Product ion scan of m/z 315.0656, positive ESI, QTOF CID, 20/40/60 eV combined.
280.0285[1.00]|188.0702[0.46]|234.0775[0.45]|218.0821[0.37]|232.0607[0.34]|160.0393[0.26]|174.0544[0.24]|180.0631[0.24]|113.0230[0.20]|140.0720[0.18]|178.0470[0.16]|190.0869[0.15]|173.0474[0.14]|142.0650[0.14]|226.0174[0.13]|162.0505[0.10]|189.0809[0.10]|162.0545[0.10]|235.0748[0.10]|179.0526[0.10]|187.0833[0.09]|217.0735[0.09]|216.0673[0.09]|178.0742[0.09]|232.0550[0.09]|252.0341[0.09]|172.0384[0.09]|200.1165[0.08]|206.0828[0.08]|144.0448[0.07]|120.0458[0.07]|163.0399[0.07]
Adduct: [M+H]+
Candidate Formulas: C8H13F2N4O5P (-2.7 ppm), C12H14N2O6S (+3.4 ppm), C13H7FN6O3 (+6.2 ppm); 81 CHNOPSFCl formulas within 10 ppm
Formula: C12H14N2O6S
Fragments: 280.0285 C12H10NO5S+; 234.0775 C12H12NO4+; 232.0607 C12H10NO4+; 218.0821 C12H12NO3+; 188.0702 C11H10NO2+
Groups: carboxylic acid, amide, methoxy, sulfonamide, benzene ring
Smiles: COc1ccc(S(N)(=O)=O)cc1NC(=O)C1CC1C(=O)O
